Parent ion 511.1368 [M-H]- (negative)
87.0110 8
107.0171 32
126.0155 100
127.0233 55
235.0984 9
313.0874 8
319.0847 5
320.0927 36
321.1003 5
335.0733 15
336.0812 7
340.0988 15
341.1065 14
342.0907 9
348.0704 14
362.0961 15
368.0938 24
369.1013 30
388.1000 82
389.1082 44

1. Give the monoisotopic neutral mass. 512.1442
2. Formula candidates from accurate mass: C24H22F2N6O3S (-0.3 ppm), C18H38ClO8PS2 (+1.3 ppm), C13H31Cl2FN10O2S2 (+1.3 ppm), C28H27Cl2FN2O2 (+1.4 ppm); 250 CHNOPSFCl formulas within 5 ppm
3. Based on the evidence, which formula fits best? C24H22F2N6O3S
4. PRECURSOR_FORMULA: C24H21F2N6O3S-
5. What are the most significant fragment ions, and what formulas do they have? 348.0704 C18H8F2N5O-; 126.0155 C6H2F2N-; 107.0171 C3H7O2S-
6. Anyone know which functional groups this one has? ketone; aniline nitrogen; sulfonamide; benzene ring; pyridine; pyrimidine; aryl fluoride
7. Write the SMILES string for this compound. N(C)(CC)S(=O)(=O)Nc1ccc(F)c(C(=O)c2c[nH]c3ncc(-c4cnc(C5CC5)nc4)cc23)c1F
8. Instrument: Orbitrap ID-X
9. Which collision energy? NCE 60%
